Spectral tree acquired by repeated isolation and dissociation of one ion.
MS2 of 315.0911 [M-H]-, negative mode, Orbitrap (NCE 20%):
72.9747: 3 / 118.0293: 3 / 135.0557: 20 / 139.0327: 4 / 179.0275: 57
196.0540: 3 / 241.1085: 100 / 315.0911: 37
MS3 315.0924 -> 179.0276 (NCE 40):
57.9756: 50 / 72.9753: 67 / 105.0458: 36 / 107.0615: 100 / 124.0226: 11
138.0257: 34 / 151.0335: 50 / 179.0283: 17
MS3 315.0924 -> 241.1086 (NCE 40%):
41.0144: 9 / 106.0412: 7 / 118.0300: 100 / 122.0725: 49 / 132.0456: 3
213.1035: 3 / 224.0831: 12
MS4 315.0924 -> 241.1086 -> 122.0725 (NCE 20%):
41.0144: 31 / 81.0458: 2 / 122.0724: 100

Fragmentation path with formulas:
C15H15N4O2S- -(C7H8N2O)-> C8H7N2OS-
{"formula": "C15H16N4O2S", "smiles": "Cc1cc(C)nc(SCC(=O)NN=Cc2cccc(O)c2)n1"}
